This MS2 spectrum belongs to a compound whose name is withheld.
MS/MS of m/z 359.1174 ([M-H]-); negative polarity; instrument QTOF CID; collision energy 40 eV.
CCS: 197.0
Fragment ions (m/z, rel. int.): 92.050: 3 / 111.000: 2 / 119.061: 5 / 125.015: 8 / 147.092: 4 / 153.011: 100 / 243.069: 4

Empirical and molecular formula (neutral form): C19H21ClN2O3
Annotated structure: CC1(C)COC(c2cccc(Cl)c2)CN1Cc1ncccc1C(=O)O
What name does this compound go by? 2-{[2-(3-chlorophenyl)-5,5-dimethylmorpholin-4-yl]methyl}pyridine-3-carboxylic acid
